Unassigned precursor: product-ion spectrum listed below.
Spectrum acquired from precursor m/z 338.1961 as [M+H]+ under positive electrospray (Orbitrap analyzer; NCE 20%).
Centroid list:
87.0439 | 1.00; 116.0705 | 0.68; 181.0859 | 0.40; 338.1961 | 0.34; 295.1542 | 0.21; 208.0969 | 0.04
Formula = C18H27NO5
Smiles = COc1cc(C2NCCC3(OCCO3)C2(C)C)cc(OC)c1OC
